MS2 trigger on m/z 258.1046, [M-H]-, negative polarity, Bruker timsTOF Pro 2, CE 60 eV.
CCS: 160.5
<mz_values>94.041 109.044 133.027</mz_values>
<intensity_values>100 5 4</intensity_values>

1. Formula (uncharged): C14H14FN3O
2. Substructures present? amide, benzene ring, aryl fluoride
3. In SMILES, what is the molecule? CC(Cc1cccc(F)c1)C(=O)Nc1cnccn1
